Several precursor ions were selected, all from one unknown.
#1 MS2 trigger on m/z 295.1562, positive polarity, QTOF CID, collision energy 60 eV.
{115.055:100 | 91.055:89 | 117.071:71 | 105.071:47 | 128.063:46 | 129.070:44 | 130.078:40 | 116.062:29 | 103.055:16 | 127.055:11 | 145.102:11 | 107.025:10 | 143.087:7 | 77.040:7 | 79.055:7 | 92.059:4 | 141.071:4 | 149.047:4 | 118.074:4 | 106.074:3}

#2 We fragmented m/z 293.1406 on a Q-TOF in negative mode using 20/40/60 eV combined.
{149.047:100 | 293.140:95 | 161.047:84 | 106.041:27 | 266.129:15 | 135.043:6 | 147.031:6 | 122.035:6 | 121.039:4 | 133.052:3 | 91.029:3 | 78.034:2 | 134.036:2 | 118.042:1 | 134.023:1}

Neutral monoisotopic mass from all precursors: 294.1489 from 295.1562 as [M+H]+, 294.1479 from 293.1406 as [M-H]-.
FORMULA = C17H18N4O
FRAGMENTS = from the [M-H]- precursor, 266.129 C16H16N3O-; 161.047 C7H5N4O-; 149.047 C6H5N4O-; 135.043 C6H5N3O-; 106.041 C5H4N3-
SMILES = Cc1noc2ncnc(NCC3CCCc4ccccc43)c12
